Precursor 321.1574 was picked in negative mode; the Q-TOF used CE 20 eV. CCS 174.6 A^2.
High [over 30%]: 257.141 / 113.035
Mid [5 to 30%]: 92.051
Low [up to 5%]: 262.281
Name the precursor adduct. [M+HCOO]-
MONOISOTOPIC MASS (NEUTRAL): 276.1586
Elemental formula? C14H20N4O2
Give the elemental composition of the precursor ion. C15H21N4O4-
Loss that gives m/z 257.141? CH4O3
Degree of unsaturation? 7
Please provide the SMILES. C1(Nc2ccccc2)CCN(C(=O)C(C)NC(N)=O)C1
Compound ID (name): {1-oxo-1-[3-(phenylamino)pyrrolidin-1-yl]propan-2-yl}urea
